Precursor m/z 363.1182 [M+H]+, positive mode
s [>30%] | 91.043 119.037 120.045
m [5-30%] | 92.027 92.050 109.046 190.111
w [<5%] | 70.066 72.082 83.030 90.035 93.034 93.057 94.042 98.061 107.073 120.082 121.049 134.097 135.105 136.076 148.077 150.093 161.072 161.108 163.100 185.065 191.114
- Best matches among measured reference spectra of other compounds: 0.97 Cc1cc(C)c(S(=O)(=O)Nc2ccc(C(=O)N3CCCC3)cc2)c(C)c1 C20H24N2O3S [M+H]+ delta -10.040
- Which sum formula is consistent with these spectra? C18H19FN2O3S
- Formula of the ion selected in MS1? C18H20FN2O3S+
- Peak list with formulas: 109.046 C7H6F+
- what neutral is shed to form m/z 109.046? C11H14N2O3S
- Peaks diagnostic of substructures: 109.046 = fluorobenzyl; 70.066 = pyrrolinium (proline/pyrrolidine immonium)
- Which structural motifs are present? amide; aniline nitrogen; sulfonamide; benzene ring; pyrrolidine; aryl fluoride
- Please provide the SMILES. Cc1ccc(F)cc1S(=O)(=O)Nc1ccc(C(=O)N2CCCC2)cc1
- MS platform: Bruker timsTOF Pro 2
- Collision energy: 60 eV
- Collision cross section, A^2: 188.9
